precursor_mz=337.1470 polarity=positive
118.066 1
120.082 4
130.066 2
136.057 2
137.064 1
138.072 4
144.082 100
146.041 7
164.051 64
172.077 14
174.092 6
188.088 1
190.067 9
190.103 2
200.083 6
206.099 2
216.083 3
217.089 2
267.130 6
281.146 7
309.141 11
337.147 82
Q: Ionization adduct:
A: [M+H]+
Q: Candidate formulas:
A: C15H25FO5S (-2.8 ppm), C19H17FN4O (+3.2 ppm), C14H17F5N4 (+7.1 ppm), C12H14F2N10 (+7.8 ppm), C10H21ClN8O3 (-8.3 ppm); 56 CHNOPSFCl formulas within 10 ppm
Q: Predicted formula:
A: C19H17FN4O
Q: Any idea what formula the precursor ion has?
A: C19H18FN4O+
Q: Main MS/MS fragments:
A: 200.083 C11H10N3O+, 164.051 C9H7FNO+, 146.041 C9H5FN+
Q: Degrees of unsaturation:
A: 13
Q: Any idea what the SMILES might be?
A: Cc1c(CC(=O)N2CCc3ccc(F)cc32)nnn1-c1ccccc1
Q: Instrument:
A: Bruker timsTOF Pro 2
Q: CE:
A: 20 eV
Q: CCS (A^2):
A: 182.7
